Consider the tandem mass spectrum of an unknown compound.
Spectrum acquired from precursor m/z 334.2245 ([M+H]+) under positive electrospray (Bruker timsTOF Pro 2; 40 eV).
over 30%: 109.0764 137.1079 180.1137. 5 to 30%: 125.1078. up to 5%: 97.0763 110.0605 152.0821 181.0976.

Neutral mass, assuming [M+H]+: 334.2245 - 1.0073 = 333.2172 Da.
Formula: C17H27N5O2, +2.2 ppm, RDBE 7 (one of 13 candidates at 10 ppm).
Fragment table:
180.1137 C9H14N3O+, loss of C8H14N2O
137.1079 C8H13N2+, loss of C9H15N3O2
125.1078 C7H13N2+, loss of C10H15N3O2
109.0764 C6H9N2+, loss of C11H19N3O2
97.0763 C5H9N2+, loss of C12H19N3O2
Proposed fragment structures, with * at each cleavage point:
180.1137 *C(=O)NCc1c(C)nn(CC)c1C
137.1079 *Cc1c(C)nn(CC)c1C
125.1078 *c1c(C)nn(CC)c1C
97.0763 *c1c(C)nn(*)c1C
The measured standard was 3-[(3,5-diethyl-1,2-oxazol-4-yl)methyl]-1-[(1-ethyl-3,5-dimethyl-1H-pyrazol-4-yl)methyl]urea (C17H27N5O2), SMILES CCc1noc(CC)c1CNC(=O)NCc1c(C)nn(CC)c1C.
